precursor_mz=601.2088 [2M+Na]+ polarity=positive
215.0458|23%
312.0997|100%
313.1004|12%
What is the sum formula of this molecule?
C11H19N3O4S
What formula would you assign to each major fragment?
215.0458 C6H12N2NaO3S+
Structural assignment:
CC(C(=O)N(C)C)S(=O)(=O)N1CC(=O)N(C2CC2)C1
Instrument:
Bruker timsTOF Pro 2
Collision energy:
40 eV
CCS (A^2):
232.4
